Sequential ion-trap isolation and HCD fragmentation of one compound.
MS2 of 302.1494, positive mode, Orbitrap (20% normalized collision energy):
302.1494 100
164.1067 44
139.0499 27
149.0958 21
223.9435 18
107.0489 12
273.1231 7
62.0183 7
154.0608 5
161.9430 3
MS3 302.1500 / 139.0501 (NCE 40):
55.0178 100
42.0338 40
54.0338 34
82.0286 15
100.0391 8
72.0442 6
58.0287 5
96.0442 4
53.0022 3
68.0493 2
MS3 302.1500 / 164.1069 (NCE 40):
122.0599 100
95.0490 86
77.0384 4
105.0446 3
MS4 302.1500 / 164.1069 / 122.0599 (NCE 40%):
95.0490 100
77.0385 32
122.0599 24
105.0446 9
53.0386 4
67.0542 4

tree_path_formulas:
C16H20N3O3+, minus C10H13NO gives C6H7N2O2+
C16H20N3O3+, minus C6H6N2O2 gives C10H14NO+, minus C3H6 gives C7H8NO+
ADDUCT	[M+H]+
FORMULA	C16H19N3O3
NAME	2-METHOXY-N-[(4-PROPOXYPHENYL)METHYL]PYRIMIDINE-5-CARBOXAMIDE
SMILES	O(C)c1ncc(C(=O)NCc2ccc(OCCC)cc2)cn1
